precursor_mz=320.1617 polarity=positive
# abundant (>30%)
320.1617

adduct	[M+H]+
neutral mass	319.1545
candidate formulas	C17H17N7 (-0.4 ppm), C14H26NO5P (-1.4 ppm), C8H23ClFN7O3 (+2.9 ppm), C14H18FN7O (-4.0 ppm); 16 CHNOPSFCl formulas within 5 ppm
formula	C17H17N7
precursor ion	C17H18N7+
rdbe	13
instrument	Orbitrap ID-X
collision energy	NCE 20%
